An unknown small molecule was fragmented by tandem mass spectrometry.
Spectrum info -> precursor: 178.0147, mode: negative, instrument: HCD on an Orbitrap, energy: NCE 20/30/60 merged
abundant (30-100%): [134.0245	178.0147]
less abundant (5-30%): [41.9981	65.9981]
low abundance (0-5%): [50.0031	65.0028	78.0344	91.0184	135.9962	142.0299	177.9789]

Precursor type [M-H]-; M(neutral) = 178.0147 + 1.0073 = 179.0220 Da.
Formula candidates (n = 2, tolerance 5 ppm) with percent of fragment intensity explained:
C8H5NO4 +0.7 ppm, 99%
C6H7F2NOS +1.9 ppm, 31%
A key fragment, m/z 134.0245, matches C7H4NO2- derived from C8H5NO4 and has no counterpart in C6H7F2NOS.
Chosen: C8H5NO4. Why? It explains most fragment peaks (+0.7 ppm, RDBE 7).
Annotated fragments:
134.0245 C7H4NO2-, loss of carbon dioxide (CO2)
41.9981 CNO-, loss of C7H4O3; cyanate
Best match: O=C(O)c1ccc2[nH]c(=O)oc2c1 [C8H5NO4]
Other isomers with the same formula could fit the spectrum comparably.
